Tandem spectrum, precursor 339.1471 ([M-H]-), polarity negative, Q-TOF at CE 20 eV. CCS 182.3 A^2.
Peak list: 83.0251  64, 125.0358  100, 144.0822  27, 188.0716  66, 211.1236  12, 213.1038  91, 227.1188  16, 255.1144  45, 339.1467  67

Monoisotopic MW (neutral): 340.1535. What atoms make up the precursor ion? C18H19N4O3-. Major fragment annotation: 255.1144 C15H15N2O2-, 227.1188 C14H15N2O-, 213.1038 C13H13N2O-, 211.1236 C14H15N2-, 144.0822 C10H10N-, 125.0358 C5H5N2O2-, 83.0251 C3H3N2O-. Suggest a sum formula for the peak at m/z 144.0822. C10H10N-. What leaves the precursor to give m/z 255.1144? C3H4N2O. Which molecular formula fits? C18H20N4O3. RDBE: 11. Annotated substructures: amide, benzene ring, indole, morpholine. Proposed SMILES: Cc1nnc(C2CN(C(=O)c3cc4c(C)c(C)ccc4[nH]3)CCO2)o1.
